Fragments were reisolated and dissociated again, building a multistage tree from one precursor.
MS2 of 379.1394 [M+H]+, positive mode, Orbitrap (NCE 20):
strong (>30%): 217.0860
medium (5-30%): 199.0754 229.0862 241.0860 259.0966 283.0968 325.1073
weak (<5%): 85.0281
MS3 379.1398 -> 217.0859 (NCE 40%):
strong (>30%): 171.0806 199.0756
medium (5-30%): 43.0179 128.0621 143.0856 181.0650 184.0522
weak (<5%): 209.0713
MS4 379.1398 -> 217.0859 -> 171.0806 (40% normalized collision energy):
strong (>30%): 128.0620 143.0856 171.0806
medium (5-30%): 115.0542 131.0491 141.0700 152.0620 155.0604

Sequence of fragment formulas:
C19H23O8+ -(C6H10O5)-> C13H13O3+ -(CH2O2)-> C12H11O+
Predicted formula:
C19H22O8
Exam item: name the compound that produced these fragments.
Ethanone, 1-[1-(beta-D-glucopyranosyloxy)-8-hydroxy-3-methyl-2-naphthalenyl]-
Top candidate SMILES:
Cc1cc2cccc(O)c2c(OC2OC(CO)C(O)C(O)C2O)c1C(C)=O
